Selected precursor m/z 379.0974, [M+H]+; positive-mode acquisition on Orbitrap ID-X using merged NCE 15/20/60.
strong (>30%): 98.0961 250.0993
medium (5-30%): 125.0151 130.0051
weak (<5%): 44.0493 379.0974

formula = C19H20Cl2N2O2
smiles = O=C(Cc1ccccc1Cl)N1CCC(COc2ccncc2Cl)CC1
name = 2-(2-chlorophenyl)-1-(4-{[(3-chloropyridin-4-yl)oxy]methyl}piperidin-1-yl)ethan-1-one
